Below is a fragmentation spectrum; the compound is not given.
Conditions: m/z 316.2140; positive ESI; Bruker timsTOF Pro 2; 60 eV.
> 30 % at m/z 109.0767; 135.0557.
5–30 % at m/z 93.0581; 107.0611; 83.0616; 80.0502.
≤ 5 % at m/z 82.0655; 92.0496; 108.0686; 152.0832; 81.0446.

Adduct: [M+H]+
Formula: C17H25N5O
Groups: urea; pyridine; pyrazole
Smiles: Cc1nn(C(C)(C)C)cc1C(C)NC(=O)NCc1ccncc1
Name: 3-[1-(1-tert-butyl-3-methyl-1H-pyrazol-4-yl)ethyl]-1-[(pyridin-4-yl)methyl]urea
